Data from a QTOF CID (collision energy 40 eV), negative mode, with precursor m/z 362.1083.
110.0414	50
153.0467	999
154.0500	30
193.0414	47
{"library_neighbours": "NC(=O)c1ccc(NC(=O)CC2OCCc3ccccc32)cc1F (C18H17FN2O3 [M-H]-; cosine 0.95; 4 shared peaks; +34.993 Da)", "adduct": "[M-H]-", "formula": "C18H19ClFN3O2", "smiles": "CCN(CC(=O)Nc1ccc(F)c(C(N)=O)c1)Cc1ccc(Cl)cc1"}
